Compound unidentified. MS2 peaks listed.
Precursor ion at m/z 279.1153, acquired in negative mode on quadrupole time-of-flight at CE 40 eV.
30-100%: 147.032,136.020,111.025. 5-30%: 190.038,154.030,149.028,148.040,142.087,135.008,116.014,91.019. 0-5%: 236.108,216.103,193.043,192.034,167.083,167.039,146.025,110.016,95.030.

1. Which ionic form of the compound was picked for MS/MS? [M-H]-
2. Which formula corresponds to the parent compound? C14H17FN2O3
3. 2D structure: NC(=O)CN(C(=O)c1c(O)cccc1F)C1CCCC1
4. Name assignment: 2-[N-cyclopentyl-1-(2-fluoro-6-hydroxyphenyl)formamido]acetamide
